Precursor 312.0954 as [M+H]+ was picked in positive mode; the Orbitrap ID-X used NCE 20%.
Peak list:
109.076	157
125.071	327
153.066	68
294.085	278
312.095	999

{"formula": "C14H12F3N3O2", "smiles": "Cc1cc(C)nc(C(=O)Nc2ccc(OC(F)(F)F)cc2)n1"}
